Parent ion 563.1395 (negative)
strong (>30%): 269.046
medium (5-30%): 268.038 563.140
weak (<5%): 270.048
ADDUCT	[M-H]-
FORMULA	C26H28O14
FRAGMENTS	269.046 C15H9O5-, 268.038 C15H8O5-
NP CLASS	Shikimates and Phenylpropanoids; Flavonoids; Flavones
NAME	apiin
SMILES	O=c1cc(-c2ccc(O)cc2)oc2cc(OC3OC(CO)C(O)C(O)C3OC3OCC(O)(CO)C3O)cc(O)c12
REPORTED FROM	Petroselinum crispum, Linum salsoloides, Limonium axillare and others
INSTRUMENT	Orbitrap ID-X
COLLISION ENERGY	NCE 20/45/60 merged
